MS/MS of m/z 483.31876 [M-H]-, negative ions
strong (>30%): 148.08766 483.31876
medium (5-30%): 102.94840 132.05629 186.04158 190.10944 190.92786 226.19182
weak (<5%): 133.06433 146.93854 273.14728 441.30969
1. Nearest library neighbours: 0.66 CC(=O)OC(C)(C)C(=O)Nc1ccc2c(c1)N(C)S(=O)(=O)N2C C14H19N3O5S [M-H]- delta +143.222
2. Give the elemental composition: C25H40N8O2
3. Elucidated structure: CC(=O)NC1CC(NC(C)(C)C)CCC1N1CCC(Nc2ncnc3cc(C(C)(C)C)nn23)C1=O
4. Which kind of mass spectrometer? Orbitrap ID-X
5. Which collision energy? stepped or merged NCE 20/60
